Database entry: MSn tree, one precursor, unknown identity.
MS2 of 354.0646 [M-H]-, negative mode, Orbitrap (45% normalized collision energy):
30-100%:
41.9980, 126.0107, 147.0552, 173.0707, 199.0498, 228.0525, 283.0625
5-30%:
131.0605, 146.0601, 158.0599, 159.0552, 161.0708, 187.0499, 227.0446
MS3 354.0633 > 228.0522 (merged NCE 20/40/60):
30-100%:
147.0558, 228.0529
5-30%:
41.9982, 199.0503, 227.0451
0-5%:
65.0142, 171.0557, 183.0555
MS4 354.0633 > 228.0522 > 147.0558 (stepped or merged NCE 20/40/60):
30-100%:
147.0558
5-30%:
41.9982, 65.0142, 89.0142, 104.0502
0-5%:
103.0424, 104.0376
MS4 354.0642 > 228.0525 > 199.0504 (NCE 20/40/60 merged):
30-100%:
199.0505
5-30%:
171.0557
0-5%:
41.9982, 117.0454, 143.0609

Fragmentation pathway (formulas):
C18H13ClN3O3- -(C6H5ClN)-> C12H8N2O3- -(CHO)-> C11H7N2O2-
State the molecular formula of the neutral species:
C18H14ClN3O3
Can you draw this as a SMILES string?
Cc1cc(C)c2c3c(oc2n1)C(=O)N(c1cccc(Cl)c1)CC(=O)N3
